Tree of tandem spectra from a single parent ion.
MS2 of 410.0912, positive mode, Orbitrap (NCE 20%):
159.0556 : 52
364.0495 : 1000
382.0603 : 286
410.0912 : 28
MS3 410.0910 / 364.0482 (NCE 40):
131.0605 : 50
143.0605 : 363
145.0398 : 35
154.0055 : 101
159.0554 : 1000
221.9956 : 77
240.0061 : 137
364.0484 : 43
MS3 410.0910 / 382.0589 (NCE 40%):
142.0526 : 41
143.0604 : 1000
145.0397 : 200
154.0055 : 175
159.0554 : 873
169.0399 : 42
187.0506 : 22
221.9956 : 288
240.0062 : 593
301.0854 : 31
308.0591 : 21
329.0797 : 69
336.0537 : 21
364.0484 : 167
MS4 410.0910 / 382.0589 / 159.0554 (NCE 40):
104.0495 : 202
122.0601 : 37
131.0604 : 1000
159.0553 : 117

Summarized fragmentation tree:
C21H17ClN3O4+, minus C2H6O gives C19H11ClN3O3+
C21H17ClN3O4+, minus C2H4 gives C19H13ClN3O4+
ADDUCT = [M+H]+
FORMULA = C21H16ClN3O4
SMILES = CCOC(=O)c1c(Nc2ccccc2Cl)oc(C=C2C=Nc3ncccc32)c1O
NAME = Cdc7-IN-1
